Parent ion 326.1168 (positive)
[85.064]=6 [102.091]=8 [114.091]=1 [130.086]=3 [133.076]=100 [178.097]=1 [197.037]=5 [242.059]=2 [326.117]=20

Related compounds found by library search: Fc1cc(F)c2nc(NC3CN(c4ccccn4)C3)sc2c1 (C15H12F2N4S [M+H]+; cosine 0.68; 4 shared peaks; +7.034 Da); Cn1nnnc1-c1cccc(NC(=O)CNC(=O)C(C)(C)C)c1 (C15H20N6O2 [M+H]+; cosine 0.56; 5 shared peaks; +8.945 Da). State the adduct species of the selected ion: [M+H]+. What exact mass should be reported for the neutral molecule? 325.1096. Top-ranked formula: C14H19N3O4S. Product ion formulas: 197.037 C8H9N2O2S+; 133.076 C8H9N2+; 130.086 C6H12NO2+; 102.091 C5H12NO+; 85.064 C5H9O+. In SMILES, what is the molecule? CN1c2ccccc2N(CC(=O)NCC2CCCO2)S1(=O)=O. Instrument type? Orbitrap ID-X. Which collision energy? NCE 20%.
